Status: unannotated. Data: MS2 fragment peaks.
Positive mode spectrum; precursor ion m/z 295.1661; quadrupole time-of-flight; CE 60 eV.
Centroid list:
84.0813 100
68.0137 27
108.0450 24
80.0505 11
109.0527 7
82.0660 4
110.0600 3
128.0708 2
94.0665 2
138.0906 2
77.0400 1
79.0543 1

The [M+H]+ assignment implies a neutral mass of 295.1661 - 1.0073 = 294.1588 Da.
Q: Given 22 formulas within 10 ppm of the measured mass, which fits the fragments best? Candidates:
C15H22N2O4 +2.9 ppm, 100%
C13H19FN6O -5.5 ppm, 100%
C8H19FN8O3 +8.2 ppm, 87%
C10H20F2N6O2 -9.4 ppm, 87%
Equal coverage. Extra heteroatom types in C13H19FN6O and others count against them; C15H22N2O4 stands (+2.9 ppm, RDBE 6).
The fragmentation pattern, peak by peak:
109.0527 C6H7NO+, loss of C9H16NO3
108.0450 C6H6NO+, loss of C9H17NO3
84.0813 C5H10N+, loss of C10H13NO4; tetrahydropyridinium (piperidine type)
82.0660 C5H8N+, loss of C10H15NO4
80.0505 C5H6N+, loss of C10H17NO4
68.0137 C3H2NO+, loss of C12H21NO3
Substructure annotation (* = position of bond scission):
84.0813 *C1CCCCN1*
82.0660 *C1CCCCN1*
80.0505 *C1CCCCN1*
68.0137 *c1cc(*)on1
Identified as C(=O)(O)C1CCCCN1C(=O)c1cc(C(CC)CC)no1 (molecular formula C15H22N2O4).
